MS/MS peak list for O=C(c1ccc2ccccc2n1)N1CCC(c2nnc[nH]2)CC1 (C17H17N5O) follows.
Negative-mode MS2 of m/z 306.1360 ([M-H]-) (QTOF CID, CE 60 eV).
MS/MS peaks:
MINOR (0-5%): 92.0255 [C4H2N3-] / 92.0509 [C6H6N-] | MODERATE (5-30%): 119.0356 / 120.0567 [C6H6N3-] / 121.0514 [C5H5N4-] / 132.0560 [C7H6N3-] / 134.0726 [C7H8N3-] / 149.0820 [C7H9N4-] | MAJOR (30-100%): 94.0415 [C4H4N3-] / 107.0497 / 122.0715 [C6H8N3-]
Collision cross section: 182.6
